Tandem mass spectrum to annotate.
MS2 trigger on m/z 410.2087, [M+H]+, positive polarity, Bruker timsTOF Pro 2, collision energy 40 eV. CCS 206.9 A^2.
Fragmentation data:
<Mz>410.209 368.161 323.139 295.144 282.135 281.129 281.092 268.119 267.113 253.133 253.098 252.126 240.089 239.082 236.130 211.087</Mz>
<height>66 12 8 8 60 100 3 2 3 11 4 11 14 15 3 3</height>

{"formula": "C23H27N3O4", "smiles": "CCCn1c(-c2ccc(OCC(=O)N3CCOCC3)c(OC)c2)nc2ccccc21", "name": "2-[2-methoxy-4-(1-propyl-1H-1,3-benzodiazol-2-yl)phenoxy]-1-(morpholin-4-yl)ethan-1-one"}
